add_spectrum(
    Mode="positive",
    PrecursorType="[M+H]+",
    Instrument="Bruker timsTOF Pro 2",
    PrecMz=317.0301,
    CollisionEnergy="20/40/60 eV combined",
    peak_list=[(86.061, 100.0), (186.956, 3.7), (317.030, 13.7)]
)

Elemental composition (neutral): C12H14BrFN2O2. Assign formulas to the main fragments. 186.956 C7H5BrF+, 86.061 C4H8NO+. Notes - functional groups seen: amide, secondary amine, benzene ring, morpholine, aryl fluoride, aryl bromide. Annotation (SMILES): O=C(NCc1cc(F)cc(Br)c1)C1COCCN1.
